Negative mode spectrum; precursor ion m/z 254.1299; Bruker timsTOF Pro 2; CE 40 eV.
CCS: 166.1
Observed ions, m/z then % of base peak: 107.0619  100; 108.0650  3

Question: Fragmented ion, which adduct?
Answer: [M-H]-
Question: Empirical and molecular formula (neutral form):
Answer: C15H17N3O
Question: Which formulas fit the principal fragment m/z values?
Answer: 107.0619 C6H7N2-
Question: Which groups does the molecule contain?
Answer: urea, benzene ring, pyridine
Question: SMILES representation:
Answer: Cc1ccccc1CNC(=O)Nc1ccncc1C
